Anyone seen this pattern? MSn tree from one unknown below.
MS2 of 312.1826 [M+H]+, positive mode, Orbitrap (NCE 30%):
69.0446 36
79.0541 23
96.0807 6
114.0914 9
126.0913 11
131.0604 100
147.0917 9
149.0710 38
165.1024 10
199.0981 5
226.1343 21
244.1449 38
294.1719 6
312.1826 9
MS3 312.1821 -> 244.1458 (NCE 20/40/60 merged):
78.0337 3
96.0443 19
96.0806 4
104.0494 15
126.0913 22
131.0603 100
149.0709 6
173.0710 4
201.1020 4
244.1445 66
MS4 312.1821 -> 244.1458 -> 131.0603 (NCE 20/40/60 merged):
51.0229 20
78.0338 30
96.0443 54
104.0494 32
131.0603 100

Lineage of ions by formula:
C17H22N5O+ -(C3H4N2)-> C14H18N3O+ -(C6H11NO)-> C8H7N2+
Formula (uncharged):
C17H21N5O
Structure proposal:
OC1CC(Cn2cccn2)CC1NCc1cc2ccccn2n1
